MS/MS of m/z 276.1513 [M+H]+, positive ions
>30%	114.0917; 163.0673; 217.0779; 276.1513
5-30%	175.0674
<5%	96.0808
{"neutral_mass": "275.1434", "candidate_formulas": "C17H22ClN (-0.2 ppm), C15H18FN3O (+2.3 ppm), C14H23ClFNO (-4.3 ppm); 13 CHNOPSFCl formulas within 10 ppm", "formula": "C15H18FN3O", "fragments": "217.0779 C12H10FN2O+; 163.0673 C9H8FN2+; 114.0917 C6H12NO+", "name": "3-[(7-fluoroquinolin-2-yl)amino]-N-propylpropanamide", "smiles": "CCCNC(=O)CCNc1ccc2ccc(F)cc2n1", "instrument": "Bruker timsTOF Pro 2", "collision_energy": "20 eV", "ccs": "163.5"}
